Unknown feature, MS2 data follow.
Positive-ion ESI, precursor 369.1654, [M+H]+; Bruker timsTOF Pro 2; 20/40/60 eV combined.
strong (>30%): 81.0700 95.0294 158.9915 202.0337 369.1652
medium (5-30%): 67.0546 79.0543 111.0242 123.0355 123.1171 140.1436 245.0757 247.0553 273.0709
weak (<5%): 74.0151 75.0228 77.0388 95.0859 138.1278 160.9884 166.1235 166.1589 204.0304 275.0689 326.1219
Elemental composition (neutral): C18H25FN2O3S. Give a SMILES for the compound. c1ccc(F)c(S(=O)(=O)NC(C)C(=O)N2C(C)CC3CCCCC32)c1.
